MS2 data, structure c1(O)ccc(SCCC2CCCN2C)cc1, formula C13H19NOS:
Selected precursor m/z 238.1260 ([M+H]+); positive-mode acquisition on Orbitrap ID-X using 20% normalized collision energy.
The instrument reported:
84.0804 <5> 112.1117 <18> 238.1262 <100>
